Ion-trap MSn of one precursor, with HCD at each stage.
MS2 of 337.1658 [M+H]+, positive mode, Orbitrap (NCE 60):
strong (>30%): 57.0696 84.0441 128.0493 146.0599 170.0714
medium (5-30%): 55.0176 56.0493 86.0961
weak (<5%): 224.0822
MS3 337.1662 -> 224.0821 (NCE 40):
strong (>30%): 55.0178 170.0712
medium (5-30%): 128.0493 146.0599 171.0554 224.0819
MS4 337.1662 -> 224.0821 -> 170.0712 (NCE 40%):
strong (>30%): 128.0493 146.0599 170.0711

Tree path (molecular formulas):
C19H21N4O2+ -(C6H11NO)-> C13H10N3O+ -(C3H2O)-> C10H8N3+
formula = C19H20N4O2
smiles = CC(C)CN1CC(c2nc(-c3nccc4ccccc34)no2)CC1=O
